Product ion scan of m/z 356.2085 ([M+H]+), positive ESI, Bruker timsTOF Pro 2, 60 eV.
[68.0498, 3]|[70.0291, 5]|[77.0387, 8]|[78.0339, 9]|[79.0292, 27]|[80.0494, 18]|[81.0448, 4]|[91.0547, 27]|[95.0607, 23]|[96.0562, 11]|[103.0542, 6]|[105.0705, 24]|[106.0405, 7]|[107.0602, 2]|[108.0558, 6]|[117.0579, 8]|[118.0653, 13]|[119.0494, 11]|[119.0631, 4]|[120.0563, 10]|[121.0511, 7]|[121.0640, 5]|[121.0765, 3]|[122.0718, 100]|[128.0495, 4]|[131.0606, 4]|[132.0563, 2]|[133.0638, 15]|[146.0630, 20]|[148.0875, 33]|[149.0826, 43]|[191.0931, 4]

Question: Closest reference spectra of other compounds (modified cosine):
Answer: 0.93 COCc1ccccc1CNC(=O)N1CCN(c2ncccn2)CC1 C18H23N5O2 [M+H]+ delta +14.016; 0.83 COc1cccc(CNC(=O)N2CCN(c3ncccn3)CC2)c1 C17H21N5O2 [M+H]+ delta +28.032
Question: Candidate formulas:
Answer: C19H25N5O2 (+1.1 ppm), C15H30FNO7 (+1.7 ppm), C16H29ClF3N3 (+2.9 ppm), C13H30ClN5O4 (+7.3 ppm), C16H29N5O2S (-8.4 ppm); 33 CHNOPSFCl formulas within 10 ppm
Question: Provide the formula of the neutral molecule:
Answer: C19H25N5O2
Question: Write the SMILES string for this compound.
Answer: C(OCC)c1ccccc1CNC(=O)N1CCN(c2ncccn2)CC1
